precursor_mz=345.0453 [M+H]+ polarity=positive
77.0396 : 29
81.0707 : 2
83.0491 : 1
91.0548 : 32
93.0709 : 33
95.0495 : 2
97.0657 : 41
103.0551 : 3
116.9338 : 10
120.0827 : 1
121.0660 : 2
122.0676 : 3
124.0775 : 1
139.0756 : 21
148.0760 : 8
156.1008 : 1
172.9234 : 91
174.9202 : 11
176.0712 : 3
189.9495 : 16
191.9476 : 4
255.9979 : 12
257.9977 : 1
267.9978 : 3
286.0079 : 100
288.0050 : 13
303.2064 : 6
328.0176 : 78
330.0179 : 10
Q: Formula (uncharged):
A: C13H17BrN2O4
Q: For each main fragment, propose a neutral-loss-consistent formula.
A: 328.0176 C13H15BrNO4+, 286.0079 C11H13BrNO3+, 172.9234 C5H2BrO2+, 97.0657 C6H9O+, 93.0709 C7H9+
Q: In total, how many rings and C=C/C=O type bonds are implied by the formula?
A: 6
Q: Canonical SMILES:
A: NC(=O)CC(NC(=O)c1ccc(Br)o1)C1CCOCC1
Q: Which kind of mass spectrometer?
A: Bruker timsTOF Pro 2
Q: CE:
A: 20/40/60 eV combined
Q: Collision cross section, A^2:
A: 170.7
